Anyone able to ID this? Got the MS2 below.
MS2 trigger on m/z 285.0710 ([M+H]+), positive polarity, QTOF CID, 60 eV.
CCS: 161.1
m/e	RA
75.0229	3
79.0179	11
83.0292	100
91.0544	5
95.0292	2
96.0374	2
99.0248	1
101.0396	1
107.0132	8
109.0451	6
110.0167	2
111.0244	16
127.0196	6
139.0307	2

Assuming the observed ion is [M+H]+, M is 285.0710 - 1.0073 = 284.0637 Da.
46 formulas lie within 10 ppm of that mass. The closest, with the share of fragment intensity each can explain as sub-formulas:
C12H11ClF2N4 -1.1 ppm, 100%
C10H7F3N6O +1.3 ppm, 100%
C12H13FN2O3S +2.2 ppm, 100%
Fragment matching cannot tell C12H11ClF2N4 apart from C12H13FN2O3S; the correct formula is C12H13FN2O3S (+2.2 ppm, RDBE 7).
Breaking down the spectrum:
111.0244 C6H4FO+, loss of C6H10N2O2S
109.0451 C7H6F+, loss of C5H8N2O3S; fluorobenzyl
91.0544 C7H7+, loss of C5H7FN2O3S
83.0292 C5H4F+, loss of C7H10N2O3S
Substructure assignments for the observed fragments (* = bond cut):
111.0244 *Oc1cc(*)ccc1F
It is 1-(3-ethoxy-4-fluorobenzenesulfonyl)-3-methyl-1H-pyrazole, C12H13FN2O3S; SMILES string CCOc1cc(S(=O)(=O)n2ccc(C)n2)ccc1F.
